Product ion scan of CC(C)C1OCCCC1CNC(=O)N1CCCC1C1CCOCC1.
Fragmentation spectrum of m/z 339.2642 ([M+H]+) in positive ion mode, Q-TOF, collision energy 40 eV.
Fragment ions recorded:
[93.070, 16%] = C7H9+
[95.086, 11%] = C7H11+
[98.060, 23%] = C5H8NO+
[108.082, 20%] = C7H10N+
[109.102, 14%] = C8H13+
[119.086, 18%] = C9H11+
[136.113, 26%] = C9H14N+
[137.097, 15%] = C9H13O+
[154.123, 18%] = C9H16NO+
[156.139, 67%] = C9H18NO+
[164.107, 15%] = C10H14NO+
[182.118, 100%] = C10H16NO2+
Ion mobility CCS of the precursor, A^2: 183.3
